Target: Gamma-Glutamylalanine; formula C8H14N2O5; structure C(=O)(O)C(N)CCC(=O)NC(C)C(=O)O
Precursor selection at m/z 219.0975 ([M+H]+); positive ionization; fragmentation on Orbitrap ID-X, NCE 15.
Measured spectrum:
tall: 90.055 [C3H8NO2+] 130.050 [C5H8NO3+]
medium: 44.050 [C2H6N+] 84.044 [C4H6NO+] 156.066 [C7H10NO3+] 202.071 [C8H12NO5+] 219.098 [C8H15N2O5+]
short: 87.092 [C4H11N2+]
